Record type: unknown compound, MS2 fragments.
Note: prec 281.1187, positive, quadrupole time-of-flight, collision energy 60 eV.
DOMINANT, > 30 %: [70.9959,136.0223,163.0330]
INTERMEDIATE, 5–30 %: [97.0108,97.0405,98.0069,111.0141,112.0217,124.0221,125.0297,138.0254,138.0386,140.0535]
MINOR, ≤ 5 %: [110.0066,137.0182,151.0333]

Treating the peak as [M+H]+ leaves a neutral of 281.1187 - 1.0073 = 280.1114 Da.
Q: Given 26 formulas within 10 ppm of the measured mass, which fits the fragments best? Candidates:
C8H17FN6O2S -1.2 ppm, 71%
C11H16N6OS +2.8 ppm, 100%
C9H21N4O2PS -3.1 ppm, 70%
C10H20N2O5S +7.6 ppm, 59%
The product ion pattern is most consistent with C11H16N6OS (mass error +2.8 ppm, RDBE 7).
Main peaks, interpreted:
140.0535 C7H10NS+, loss of C4H7N5O
138.0386 C7H8NS+, loss of C4H9N5O
125.0297 C6H7NS+, loss of C5H10N5O
124.0221 C6H6NS+, loss of C5H11N5O
112.0217 C5H6NS+, loss of C6H11N5O
111.0141 C5H5NS+, loss of C6H12N5O
110.0066 C5H4NS+, loss of C6H13N5O
98.0069 C4H4NS+, loss of C7H13N5O
97.0108 C5H5S+, loss of C6H12N6O
Solution: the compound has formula C11H16N6OS and SMILES c1(Cn2cc(CNC(N)=O)nn2)csc(CCC)n1.
